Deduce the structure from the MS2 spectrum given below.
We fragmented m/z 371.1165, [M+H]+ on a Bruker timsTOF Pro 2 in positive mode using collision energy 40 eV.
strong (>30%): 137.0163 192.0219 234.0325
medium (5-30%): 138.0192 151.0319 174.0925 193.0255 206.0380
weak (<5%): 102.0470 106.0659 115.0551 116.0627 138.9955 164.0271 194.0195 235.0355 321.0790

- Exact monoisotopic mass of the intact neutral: 370.1084
- Which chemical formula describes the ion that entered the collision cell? C20H20ClN2O3+
- Top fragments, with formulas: 234.0325 C12H9ClNO2+; 206.0380 C11H9ClNO+; 192.0219 C10H7ClNO+; 174.0925 C11H12NO+
- Formula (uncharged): C20H19ClN2O3
- Functional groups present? amide; methoxy; benzene ring; aryl chloride
- Structure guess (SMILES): COCc1ccc(NC(=O)CCc2ncc(-c3ccccc3Cl)o2)cc1
